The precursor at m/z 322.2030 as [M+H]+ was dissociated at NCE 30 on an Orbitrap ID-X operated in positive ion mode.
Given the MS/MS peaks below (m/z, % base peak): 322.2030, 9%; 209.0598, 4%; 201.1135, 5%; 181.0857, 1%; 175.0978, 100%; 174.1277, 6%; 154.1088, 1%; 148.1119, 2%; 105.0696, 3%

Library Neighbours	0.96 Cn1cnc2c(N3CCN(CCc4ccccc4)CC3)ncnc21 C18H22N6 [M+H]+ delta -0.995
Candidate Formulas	C16H32FNS2 (-0.9 ppm), C19H23N5 (+1.2 ppm), C11H24F5N5 (+1.7 ppm), C16H24FN5O (-2.4 ppm); 7 CHNOPSFCl formulas within 5 ppm
Formula	C19H23N5
Smiles	Cc1cc2c(N3CCN(CCc4ccccc4)CC3)nccn2n1
Name	1-{2-methylpyrazolo[1,5-a]pyrazin-4-yl}-4-(2-phenylethyl)piperazine
